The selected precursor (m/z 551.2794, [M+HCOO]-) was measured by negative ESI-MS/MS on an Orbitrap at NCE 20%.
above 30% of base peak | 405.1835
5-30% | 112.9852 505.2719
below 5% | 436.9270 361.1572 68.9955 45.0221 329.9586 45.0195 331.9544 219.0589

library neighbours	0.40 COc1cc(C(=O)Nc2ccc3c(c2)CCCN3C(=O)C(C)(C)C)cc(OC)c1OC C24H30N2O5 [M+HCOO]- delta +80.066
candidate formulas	C29H39N4O2P (+0.3 ppm), C27H42N2O5S (-0.5 ppm), C26H48FO2PS2 (-1.1 ppm), C16H38F3N10O3P (-1.2 ppm), C20H36F6N6O2 (+1.6 ppm); 92 CHNOPSFCl formulas within 5 ppm
formula	C27H42N2O5S
precursor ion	C28H43N2O7S-
class	Phenylpropanoids and polyketides > Macrolides and analogues > Epothilones and analogues
smiles	CC(=Cc1csc(C)n1)C1CC2OC2(C)CCCC(C)C(O)C(C)C(=O)C(C)(C)C(O)CC(=O)N1
name	Ixabepilone
